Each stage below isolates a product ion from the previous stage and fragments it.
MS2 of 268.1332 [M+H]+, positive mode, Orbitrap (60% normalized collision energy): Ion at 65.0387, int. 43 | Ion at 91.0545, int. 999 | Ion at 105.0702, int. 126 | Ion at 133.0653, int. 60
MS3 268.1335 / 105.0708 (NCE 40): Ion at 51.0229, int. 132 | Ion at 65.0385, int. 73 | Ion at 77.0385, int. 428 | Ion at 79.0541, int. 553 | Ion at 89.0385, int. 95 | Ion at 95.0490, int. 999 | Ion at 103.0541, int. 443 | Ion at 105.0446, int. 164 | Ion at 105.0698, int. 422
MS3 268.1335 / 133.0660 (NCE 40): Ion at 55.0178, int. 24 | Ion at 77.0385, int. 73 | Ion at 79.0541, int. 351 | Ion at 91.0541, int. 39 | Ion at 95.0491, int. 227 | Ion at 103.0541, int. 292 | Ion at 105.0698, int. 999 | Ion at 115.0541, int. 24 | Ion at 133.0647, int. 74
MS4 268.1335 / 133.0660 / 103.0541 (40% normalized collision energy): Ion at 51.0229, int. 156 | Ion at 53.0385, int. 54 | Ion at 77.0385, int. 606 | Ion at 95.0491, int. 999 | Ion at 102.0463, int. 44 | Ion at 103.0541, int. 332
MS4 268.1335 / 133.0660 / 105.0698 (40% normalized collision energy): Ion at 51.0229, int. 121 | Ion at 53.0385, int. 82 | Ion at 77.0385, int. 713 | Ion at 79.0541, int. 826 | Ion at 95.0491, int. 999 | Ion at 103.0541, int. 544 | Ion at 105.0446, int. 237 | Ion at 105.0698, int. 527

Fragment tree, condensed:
C17H18NO2+, minus C9H9NO2 gives C8H9+
{"formula": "C17H17NO2", "smiles": "O=C(NCc1ccccc1)C1CCOc2ccccc21"}
